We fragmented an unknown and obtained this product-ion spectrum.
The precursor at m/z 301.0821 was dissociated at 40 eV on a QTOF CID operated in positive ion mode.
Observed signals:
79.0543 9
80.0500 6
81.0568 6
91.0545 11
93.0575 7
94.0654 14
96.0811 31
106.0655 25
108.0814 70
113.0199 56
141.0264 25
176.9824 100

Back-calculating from [M+H]+, 301.0821 - 1.0073 yields a neutral mass of 300.0748 Da.
Of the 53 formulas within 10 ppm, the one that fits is C13H14F2N2O2S (+1.4 ppm, RDBE 7).
Explained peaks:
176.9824 C6H3F2O2S+, loss of C7H12N2
113.0199 C6H3F2+, loss of C7H12N2O2S
106.0655 C7H8N+, loss of C6H7F2NO2S
96.0811 C6H10N+, loss of C7H5F2NO2S
94.0654 C6H8N+, loss of C7H7F2NO2S
93.0575 C6H7N+, loss of C7H8F2NO2S
81.0568 C5H7N+, loss of C8H8F2NO2S
80.0500 C5H6N+, loss of C8H9F2NO2S
79.0543 C6H7+, loss of C7H8F2N2O2S
Suggested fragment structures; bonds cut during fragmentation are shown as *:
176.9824 *S(=O)(=O)c1cccc(F)c1F
113.0199 *c1cccc(F)c1F
96.0811 *CCN(*)CC1CC1
94.0654 *CCN(*)CC1CC1
It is N-(2-cyanoethyl)-N-(cyclopropylmethyl)-2,3-difluorobenzene-1-sulfonamide, C13H14F2N2O2S; SMILES string N#CCCN(CC1CC1)S(=O)(=O)c1cccc(F)c1F.
